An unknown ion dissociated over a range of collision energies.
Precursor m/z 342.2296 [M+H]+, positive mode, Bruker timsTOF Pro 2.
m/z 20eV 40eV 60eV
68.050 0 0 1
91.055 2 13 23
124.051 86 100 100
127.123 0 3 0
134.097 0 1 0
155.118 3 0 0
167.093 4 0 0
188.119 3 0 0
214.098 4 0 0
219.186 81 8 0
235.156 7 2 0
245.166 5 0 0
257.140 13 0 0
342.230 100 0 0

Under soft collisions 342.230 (C19H28N5O+) leads; under hard collisions 124.051 (C5H6N3O+) leads.
Question: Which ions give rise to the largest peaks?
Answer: 257.140 C14H17N4O+, 219.186 C14H23N2+, 124.051 C5H6N3O+, 91.055 C7H7+
Question: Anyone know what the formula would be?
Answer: C19H27N5O
Question: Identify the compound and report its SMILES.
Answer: CCCC1CN(C(=O)c2cnn(C)c2N)CCN1Cc1ccccc1
Question: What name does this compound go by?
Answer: 4-(4-benzyl-3-propylpiperazine-1-carbonyl)-1-methyl-1H-pyrazol-5-amine
